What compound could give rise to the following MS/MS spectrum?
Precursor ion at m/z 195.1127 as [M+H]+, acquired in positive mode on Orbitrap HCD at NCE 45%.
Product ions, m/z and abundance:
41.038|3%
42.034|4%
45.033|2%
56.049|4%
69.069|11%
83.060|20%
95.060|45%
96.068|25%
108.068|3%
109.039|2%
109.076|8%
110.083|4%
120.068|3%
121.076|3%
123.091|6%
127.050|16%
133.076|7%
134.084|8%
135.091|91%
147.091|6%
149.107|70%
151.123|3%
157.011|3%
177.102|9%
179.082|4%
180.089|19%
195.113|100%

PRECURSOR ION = C10H15N2O2+
NEUTRAL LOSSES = CH2O2 (formic acid (or H2O + CO)) to 149.107
FORMULA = C10H14N2O2
GROUPS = carboxylic acid; imidazole
SMILES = Cc1cn2c(n1)C(C)CC(C(=O)O)C2
